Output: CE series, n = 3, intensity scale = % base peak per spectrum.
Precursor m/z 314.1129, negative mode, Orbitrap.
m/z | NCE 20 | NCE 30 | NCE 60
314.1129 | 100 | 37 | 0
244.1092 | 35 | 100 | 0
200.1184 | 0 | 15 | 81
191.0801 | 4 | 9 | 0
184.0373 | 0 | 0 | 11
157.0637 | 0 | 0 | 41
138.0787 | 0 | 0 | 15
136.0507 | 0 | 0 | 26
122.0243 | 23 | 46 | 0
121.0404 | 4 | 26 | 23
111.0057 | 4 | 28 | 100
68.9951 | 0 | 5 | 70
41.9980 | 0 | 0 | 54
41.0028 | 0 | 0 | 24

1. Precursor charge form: [M-H]-
2. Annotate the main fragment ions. 244.1092 C13H14N3O2-; 200.1184 C12H14N3-; 157.0637 C9H7N3-; 138.0787 C7H10N2O-; 121.0404 C6H5N2O-; 68.9951 CF3-; 41.9980 CNO-; 41.0028 C2HO-
3. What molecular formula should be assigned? C14H16F3N3O2
4. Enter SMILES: CC(C)CC1=NN(C(=O)c2ccncc2)C(O)(C(F)(F)F)C1
